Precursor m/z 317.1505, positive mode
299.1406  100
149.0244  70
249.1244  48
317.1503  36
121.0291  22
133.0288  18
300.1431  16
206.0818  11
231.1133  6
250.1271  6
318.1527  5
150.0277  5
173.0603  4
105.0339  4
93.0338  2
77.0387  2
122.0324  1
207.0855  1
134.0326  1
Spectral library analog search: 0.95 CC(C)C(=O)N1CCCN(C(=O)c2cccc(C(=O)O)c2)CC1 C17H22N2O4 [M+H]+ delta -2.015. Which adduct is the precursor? [M+H]+. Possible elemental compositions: C16H25ClO4 (-2.9 ppm), C17H20N2O4 (+2.9 ppm), C18H21FN2S (+7.2 ppm); 46 CHNOPSFCl formulas within 10 ppm. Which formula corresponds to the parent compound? C17H20N2O4. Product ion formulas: 299.1406 C17H19N2O3+; 249.1244 C13H17N2O3+; 149.0244 C8H5O3+; 133.0288 C8H5O2+; 121.0291 C7H5O2+. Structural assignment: O=C(O)c1cccc(C(=O)N2CCCN(C(=O)C3CC3)CC2)c1. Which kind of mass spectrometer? Bruker timsTOF Pro 2. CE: stepped 20/40/60 eV. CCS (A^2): 168.3.
